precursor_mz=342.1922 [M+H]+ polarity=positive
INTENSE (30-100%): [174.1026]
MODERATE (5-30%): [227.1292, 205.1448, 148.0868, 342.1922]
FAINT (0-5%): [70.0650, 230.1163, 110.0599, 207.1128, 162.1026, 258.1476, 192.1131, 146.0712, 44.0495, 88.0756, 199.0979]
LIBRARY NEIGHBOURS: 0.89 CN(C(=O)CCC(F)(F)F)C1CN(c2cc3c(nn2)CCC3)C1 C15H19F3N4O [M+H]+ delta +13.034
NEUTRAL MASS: 341.1852
CANDIDATE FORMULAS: C18H23N5O2 (-0.7 ppm), C15H27ClF3N3 (+1.1 ppm), C10H25ClFN9O (-1.6 ppm), C13H23F4N5O (+3.1 ppm), C15H24FN5O3 (-4.1 ppm); 15 CHNOPSFCl formulas within 5 ppm
FORMULA: C18H23N5O2
PRECURSOR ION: C18H24N5O2+
NAME: N-(1-{5H,6H,7H-cyclopenta[c]pyridazin-3-yl}azetidin-3-yl)-2-(3,5-dimethyl-1,2-oxazol-4-yl)-N-methylacetamide
SMILES: Cc1noc(C)c1CC(=O)N(C)C1CN(c2cc3c(nn2)CCC3)C1
INSTRUMENT: Orbitrap ID-X
COLLISION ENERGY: NCE 45
